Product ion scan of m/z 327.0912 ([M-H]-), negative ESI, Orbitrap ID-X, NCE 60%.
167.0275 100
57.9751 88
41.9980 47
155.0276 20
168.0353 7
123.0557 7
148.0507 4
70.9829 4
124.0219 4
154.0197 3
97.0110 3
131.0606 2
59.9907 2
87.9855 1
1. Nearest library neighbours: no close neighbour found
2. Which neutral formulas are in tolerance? C13H20ClF3N2S (-0.9 ppm), C9H19ClFN6O2P (+1.6 ppm), C16H16N4O2S (-2.8 ppm), C9H21N4O5PS (+4.4 ppm), C14H15F3N4S (+4.6 ppm); 35 CHNOPSFCl formulas within 5 ppm
3. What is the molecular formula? C16H16N4O2S
4. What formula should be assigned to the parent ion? C16H15N4O2S-
5. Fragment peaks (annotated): 167.0275 C7H7N2OS-, 155.0276 C6H7N2OS-, 41.9980 CNO-
6. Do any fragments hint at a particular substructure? 41.9980 = cyanate
7. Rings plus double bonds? 11
8. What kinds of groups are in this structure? thioether; benzene ring; pyrimidine
9. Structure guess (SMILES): Cc1ccc(-c2noc(CSc3nc(=O)c(C)c(C)[nH]3)n2)cc1
